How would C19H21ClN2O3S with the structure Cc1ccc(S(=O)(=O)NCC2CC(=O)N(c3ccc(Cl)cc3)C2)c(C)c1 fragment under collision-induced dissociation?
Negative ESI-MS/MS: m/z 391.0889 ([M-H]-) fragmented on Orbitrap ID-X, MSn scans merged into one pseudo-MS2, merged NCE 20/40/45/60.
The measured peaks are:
<5%: 105.0710 [C8H9-] / 169.0328 [C8H9O2S-]
5-30%: 61.9705 [NOS-] / 63.9623 [O2S-] / 77.9655 [NO2S-] / 79.9811 [H2NO2S-] / 120.0818 [C8H10N-] / 121.0660 / 391.0888 [C19H20ClN2O3S-]
>30%: 78.9733 [HNO2S-] / 184.0435 [C8H10NO2S-]
